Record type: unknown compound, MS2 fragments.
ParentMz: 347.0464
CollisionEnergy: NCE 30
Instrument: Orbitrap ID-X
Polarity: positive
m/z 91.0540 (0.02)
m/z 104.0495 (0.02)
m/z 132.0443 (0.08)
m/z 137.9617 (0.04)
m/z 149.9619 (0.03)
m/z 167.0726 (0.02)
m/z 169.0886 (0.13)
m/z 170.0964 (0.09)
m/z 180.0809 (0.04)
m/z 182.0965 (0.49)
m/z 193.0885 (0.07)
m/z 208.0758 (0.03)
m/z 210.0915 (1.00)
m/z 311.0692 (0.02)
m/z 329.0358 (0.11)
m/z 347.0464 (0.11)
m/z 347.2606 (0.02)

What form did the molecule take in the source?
[M+H]+
What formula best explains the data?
C16H12Cl2N4O
Structure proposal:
n1c(Cl)nn(CC(=O)N(c2ccccc2)c2ccccc2)c1Cl
State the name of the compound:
2-(3,5-dichloro-1H-1,2,4-triazol-1-yl)-N,N-diphenylacetamide
